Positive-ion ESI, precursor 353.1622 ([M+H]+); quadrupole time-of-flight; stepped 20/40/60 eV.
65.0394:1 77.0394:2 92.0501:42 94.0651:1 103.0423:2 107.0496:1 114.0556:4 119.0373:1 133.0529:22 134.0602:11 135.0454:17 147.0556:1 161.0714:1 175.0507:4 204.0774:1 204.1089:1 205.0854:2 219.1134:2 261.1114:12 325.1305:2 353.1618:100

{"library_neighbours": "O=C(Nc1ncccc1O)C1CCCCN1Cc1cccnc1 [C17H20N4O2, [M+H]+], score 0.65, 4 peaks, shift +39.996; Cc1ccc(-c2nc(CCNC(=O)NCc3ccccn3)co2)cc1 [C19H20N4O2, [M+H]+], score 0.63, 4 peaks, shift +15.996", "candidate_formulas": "C13H22F2N4O5 (-2.6 ppm), C10H22FN8O3P (+3.6 ppm), C19H20N4O3 (+3.9 ppm), C11H24N6O5S (+5.8 ppm), C14H21ClN8O (+6.4 ppm); 54 CHNOPSFCl formulas within 10 ppm", "formula": "C19H20N4O3", "diagnostic_ions": "77.0394 = phenyl", "groups": "methoxy; benzene ring; pyridine; pyrrolidine", "smiles": "COc1ccc(-c2nnc(N3CCC(OCc4cccnc4)C3)o2)cc1"}
